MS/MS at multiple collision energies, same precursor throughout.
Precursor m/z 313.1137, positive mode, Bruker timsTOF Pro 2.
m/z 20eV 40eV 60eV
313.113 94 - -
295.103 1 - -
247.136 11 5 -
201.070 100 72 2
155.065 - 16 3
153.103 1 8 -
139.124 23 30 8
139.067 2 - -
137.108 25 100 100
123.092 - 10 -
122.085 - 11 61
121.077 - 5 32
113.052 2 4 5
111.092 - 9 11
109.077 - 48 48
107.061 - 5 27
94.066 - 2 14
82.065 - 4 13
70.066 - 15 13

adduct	[M+H]+
fragments	201.070 C8H13N2O2S+, 139.124 C8H15N2+, 111.092 C6H11N2+
formula	C13H17FN4O2S
smiles	CCc1nn(C)c(CC)c1S(=O)(=O)Nc1ncccc1F
